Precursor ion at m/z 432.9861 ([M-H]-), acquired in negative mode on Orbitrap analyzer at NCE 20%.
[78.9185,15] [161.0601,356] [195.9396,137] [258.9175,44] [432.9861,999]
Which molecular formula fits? C18H15BrN2O4S. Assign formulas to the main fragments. 258.9175 C7H4BrN2O2S-, 161.0601 C10H9O2-. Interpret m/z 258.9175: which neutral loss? C11H10O2. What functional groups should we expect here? amide, nitrile, sulfonamide, benzene ring, aryl bromide. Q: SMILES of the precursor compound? Cc1cc2c(cc1C)C(C(=O)NS(=O)(=O)c1cc(Br)cc(C#N)c1)CO2.
